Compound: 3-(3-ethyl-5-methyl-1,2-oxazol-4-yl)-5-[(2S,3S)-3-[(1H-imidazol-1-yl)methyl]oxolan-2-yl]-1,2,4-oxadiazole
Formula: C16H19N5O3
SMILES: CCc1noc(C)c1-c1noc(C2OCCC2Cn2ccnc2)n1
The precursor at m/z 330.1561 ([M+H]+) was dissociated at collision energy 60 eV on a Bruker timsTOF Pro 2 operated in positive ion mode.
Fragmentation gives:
medium, 5-30%: 67.0299; 69.0094; 69.0454; 69.9930; 80.0505; 82.0298; 92.0505; 93.0456; 94.0403; 95.0250; 97.0405; 107.0608; 164.0835
large, 30-100%: 81.0092; 81.0457; 83.0496; 107.0247; 109.0404; 136.0508; 150.0310
